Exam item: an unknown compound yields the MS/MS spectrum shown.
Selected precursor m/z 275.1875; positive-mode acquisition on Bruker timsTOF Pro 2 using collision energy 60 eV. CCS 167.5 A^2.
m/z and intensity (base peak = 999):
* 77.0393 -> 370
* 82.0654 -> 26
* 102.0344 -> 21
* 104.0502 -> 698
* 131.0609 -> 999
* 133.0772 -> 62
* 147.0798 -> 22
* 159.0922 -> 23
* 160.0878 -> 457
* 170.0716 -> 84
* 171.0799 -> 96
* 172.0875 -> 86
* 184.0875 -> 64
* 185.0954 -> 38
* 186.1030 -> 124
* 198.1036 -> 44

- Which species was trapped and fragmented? [M+H]+
- Top-ranked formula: C15H22N4O
- Inferred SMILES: Cc1cc(N2CCC(NCCO)CC2)c(C#N)c(C)n1
